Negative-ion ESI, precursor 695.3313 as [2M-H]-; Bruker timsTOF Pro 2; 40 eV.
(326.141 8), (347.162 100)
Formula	C18H24N2O5
Fragments	347.162 C18H23N2O5-
Smiles	CCOc1cccnc1C(=O)N1CCC(C2CCC(C(=O)O)O2)CC1
